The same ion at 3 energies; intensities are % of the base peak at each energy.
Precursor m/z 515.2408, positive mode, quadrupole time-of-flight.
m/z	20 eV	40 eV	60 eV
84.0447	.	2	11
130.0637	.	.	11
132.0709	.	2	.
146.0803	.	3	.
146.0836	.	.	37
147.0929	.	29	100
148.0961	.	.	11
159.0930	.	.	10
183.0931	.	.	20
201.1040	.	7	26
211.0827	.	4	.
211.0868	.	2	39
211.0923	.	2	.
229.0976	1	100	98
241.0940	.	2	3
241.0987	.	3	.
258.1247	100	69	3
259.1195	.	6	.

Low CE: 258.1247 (C14H16N3O2+) most intense. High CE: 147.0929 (C9H11N2+) most intense.
How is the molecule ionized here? [2M+H]+
Major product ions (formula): 258.1247 C14H16N3O2+, 229.0976 C13H13N2O2+, 211.0868 C13H11N2O+, 201.1040 C12H13N2O+, 183.0931 C12H11N2+, 159.0930 C10H11N2+, 147.0929 C9H11N2+, 146.0836 C9H10N2+
Which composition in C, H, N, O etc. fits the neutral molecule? C14H15N3O2
Suggested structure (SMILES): C1(=O)CC(C(=O)Nc2ccc3[nH]c(C)cc3c2)CN1
